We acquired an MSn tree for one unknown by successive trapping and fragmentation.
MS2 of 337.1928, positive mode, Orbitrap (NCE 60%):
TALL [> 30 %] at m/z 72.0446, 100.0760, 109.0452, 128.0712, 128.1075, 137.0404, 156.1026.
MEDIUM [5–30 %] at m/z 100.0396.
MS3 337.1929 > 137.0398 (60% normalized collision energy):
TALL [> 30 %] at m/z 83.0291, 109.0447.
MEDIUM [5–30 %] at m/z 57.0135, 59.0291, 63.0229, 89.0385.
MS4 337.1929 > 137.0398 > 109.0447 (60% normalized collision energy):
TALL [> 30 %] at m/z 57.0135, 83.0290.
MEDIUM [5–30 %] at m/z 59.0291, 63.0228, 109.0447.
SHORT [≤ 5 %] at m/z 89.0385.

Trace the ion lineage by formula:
C18H26FN2O3+ -(C10H20N2O2)-> C8H6FO+ -(CO)-> C7H6F+
1. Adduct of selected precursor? [M+H]+
2. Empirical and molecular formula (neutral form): C18H25FN2O3
3. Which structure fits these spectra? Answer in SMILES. CCN(CC)C(=O)CCC(=O)N1CCC(Oc2cccc(F)c2)C1
